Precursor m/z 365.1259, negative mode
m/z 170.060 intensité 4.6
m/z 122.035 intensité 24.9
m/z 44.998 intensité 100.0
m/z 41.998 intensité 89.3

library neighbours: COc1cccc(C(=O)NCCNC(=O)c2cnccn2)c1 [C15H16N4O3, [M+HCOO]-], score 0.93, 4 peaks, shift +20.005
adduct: [M+HCOO]-
neutral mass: 320.1273
candidate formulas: C18H16N4O2 (+1.2 ppm), C14H21FO7 (+1.8 ppm), C17H21ClN2O2 (-4.6 ppm), C8H23ClFN6O2P (-4.9 ppm); 26 CHNOPSFCl formulas within 5 ppm
formula: C18H16N4O2
smiles: C(CNC(=O)c1ccc2ccccc2c1)NC(=O)c1cnccn1
instrument: Orbitrap ID-X
collision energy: NCE 60%
